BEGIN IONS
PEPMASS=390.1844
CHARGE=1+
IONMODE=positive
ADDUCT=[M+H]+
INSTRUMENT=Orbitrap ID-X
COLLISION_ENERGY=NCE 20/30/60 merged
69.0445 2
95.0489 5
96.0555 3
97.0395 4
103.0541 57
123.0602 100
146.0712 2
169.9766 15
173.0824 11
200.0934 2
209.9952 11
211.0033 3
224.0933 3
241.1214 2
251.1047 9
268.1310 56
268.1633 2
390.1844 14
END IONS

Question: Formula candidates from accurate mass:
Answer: C12H23N9O6 (0.0 ppm), C21H20FN7 (+1.8 ppm), C14H33Cl2N5OS (-3.0 ppm); 45 CHNOPSFCl formulas within 5 ppm
Question: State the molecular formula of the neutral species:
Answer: C21H20FN7
Question: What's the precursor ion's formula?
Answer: C21H21FN7+
Question: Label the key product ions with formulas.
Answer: 268.1310 C13H14N7+, 251.1047 C13H11N6+, 173.0824 C9H9N4+, 123.0602 C8H8F+, 103.0541 C8H7+, 96.0555 C4H6N3+
Question: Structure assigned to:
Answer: ilginatinib
Question: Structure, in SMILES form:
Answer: CC(Nc1cc(-c2cnn(C)c2)cc(Nc2cnccn2)n1)c1ccc(F)cc1
